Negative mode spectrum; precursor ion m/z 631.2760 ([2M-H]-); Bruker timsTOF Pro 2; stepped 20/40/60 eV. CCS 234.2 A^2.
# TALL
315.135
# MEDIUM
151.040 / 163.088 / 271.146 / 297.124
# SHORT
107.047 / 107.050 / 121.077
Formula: C17H20N2O4
Fragments: 315.135 C17H19N2O4-; 271.146 C16H19N2O2-; 151.040 C8H7O3-
Smiles: CC(=O)Nc1cc(NC(=O)C2CC=CCC2C(=O)O)ccc1C
Name: 6-[(3-acetamido-4-methylphenyl)carbamoyl]cyclohex-3-ene-1-carboxylic acid
